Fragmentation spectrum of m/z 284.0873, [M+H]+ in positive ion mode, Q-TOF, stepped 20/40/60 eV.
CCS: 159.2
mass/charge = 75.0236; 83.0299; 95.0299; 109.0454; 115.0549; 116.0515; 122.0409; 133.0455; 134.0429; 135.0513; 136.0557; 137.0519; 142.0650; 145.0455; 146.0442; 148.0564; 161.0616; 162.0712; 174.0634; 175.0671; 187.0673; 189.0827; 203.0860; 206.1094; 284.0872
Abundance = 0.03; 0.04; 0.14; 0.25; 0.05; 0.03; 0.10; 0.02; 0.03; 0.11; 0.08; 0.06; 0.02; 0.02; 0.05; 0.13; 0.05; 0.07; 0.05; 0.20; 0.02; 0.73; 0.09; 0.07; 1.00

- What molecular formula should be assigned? C12H14FN3O2S
- Structure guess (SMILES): CS(=O)(=O)NCCc1ccn(-c2ccc(F)cc2)n1
